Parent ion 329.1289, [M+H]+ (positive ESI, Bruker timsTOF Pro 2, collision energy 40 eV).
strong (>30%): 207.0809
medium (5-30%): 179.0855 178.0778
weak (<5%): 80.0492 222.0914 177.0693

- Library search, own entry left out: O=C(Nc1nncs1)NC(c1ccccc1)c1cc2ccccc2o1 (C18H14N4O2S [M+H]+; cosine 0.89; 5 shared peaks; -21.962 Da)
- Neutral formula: C21H16N2O2
- Fragment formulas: 207.0809 C15H11O+; 179.0855 C14H11+; 178.0778 C14H10+; 80.0492 C5H6N+
- Functional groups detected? amide, benzene ring, pyridine, furan
- Candidate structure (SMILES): O=C(NC(c1ccccc1)c1cc2ccccc2o1)c1ccncc1
